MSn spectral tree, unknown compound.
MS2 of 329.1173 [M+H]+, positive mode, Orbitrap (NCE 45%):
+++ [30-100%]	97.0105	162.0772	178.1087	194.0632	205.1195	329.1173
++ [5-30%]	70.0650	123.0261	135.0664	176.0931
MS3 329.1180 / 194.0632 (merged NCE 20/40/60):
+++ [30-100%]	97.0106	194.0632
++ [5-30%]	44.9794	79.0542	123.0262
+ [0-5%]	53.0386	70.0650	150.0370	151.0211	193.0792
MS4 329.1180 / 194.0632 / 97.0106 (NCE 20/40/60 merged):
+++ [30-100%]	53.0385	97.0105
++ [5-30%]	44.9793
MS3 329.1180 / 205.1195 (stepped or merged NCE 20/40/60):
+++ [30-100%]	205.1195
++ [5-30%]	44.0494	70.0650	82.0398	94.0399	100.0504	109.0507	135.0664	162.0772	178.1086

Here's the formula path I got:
C15H17N6OS+, minus C5H5N5 gives C10H12NOS+, minus C5H7NO gives C5H5S+
C15H17N6OS+, minus C6H4OS gives C9H13N6+
Question: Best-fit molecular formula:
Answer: C15H16N6OS
Question: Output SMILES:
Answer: O=C(Cc1cccs1)N1CCN(c2cnn3cnnc3c2)CC1
Question: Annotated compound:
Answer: 2-(THIOPHEN-2-YL)-1-(4-{[1,2,4]TRIAZOLO[4,3-B]PYRIDAZIN-7-YL}PIPERAZIN-1-YL)ETHAN-1-ONE
